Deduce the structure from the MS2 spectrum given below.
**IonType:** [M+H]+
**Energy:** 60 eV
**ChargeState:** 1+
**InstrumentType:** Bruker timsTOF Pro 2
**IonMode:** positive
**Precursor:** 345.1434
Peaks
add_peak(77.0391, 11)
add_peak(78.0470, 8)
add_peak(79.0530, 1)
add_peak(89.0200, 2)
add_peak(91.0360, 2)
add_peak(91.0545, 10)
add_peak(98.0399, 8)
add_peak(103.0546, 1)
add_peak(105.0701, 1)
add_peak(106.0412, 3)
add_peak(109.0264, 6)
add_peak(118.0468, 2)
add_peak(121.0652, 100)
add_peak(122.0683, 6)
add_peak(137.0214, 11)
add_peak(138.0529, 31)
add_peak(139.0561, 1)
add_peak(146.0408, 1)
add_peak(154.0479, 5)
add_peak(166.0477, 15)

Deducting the [M+H]+ adduct from the precursor gives 345.1434 - 1.0073 = 344.1361 Da.
Taking C16H19F3N2O3 from the 71 candidates at 10 ppm (+3.9 ppm error, RDBE 7).
Diagnostic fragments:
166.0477 C6H7F3NO+, loss of C10H13NO2
154.0479 C5H7F3NO+, loss of C11H13NO2
138.0529 C5H7F3N+, loss of C11H13NO3
137.0214 C5H4F3O+, loss of C11H16N2O2
121.0652 C8H9O+, loss of C8H11F3N2O2; methoxybenzyl
109.0264 C4H4F3+, loss of C12H16N2O3
91.0545 C7H7+, loss of C9H13F3N2O3; benzyl/tropylium
77.0391 C6H5+, loss of C10H15F3N2O3; phenyl
Fragments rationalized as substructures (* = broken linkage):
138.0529 *C1CN(*)CC1C(F)(F)F
121.0652 *Cc1ccc(OC)cc1
91.0545 *Cc1ccc(*)cc1
77.0391 *c1ccc(*)cc1
All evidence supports C16H19F3N2O3 with the connectivity c1(OC)ccc(CCC(=O)N2CC(C(N)=O)C(C(F)(F)F)C2)cc1.
The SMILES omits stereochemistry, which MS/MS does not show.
